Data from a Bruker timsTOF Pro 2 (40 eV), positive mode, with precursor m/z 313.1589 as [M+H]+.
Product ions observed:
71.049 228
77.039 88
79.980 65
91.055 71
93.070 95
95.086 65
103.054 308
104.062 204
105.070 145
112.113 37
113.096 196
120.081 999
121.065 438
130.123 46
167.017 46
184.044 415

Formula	C15H24N2O3S
Smiles	CCC(NC(C)c1ccc(S(N)(=O)=O)cc1)C1CCCO1
